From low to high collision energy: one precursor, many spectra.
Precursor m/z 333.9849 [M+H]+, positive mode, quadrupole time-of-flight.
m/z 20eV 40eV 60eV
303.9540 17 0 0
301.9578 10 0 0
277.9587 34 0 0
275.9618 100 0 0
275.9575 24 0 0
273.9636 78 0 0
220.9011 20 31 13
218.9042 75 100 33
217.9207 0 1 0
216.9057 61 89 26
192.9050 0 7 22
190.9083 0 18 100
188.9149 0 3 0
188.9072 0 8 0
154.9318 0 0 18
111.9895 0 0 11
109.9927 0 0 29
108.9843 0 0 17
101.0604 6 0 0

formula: C12H13BrClNO3
smiles: COC(=O)C(C)(C)NC(=O)c1cc(Br)ccc1Cl
